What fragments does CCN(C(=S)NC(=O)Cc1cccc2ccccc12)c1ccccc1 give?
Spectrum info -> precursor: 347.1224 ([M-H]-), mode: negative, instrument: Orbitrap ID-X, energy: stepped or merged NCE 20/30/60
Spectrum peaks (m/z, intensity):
{"mz": [347.121,170.061,141.070,120.081,118.065,109.011,92.050,57.975],
 "ab": [5,2,4,20,9,2,8,100],
 "ann": ["C21H19N2OS-","","C11H9-","C8H10N-","C8H8N-","","C6H6N-","CNS-"]}
